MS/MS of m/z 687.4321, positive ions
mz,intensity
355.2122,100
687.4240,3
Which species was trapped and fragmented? [2M+Na]+. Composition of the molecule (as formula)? C18H28N4O2. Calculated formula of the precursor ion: C36H56N8NaO4+. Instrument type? Bruker timsTOF Pro 2. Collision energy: 20 eV. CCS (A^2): 274.1.
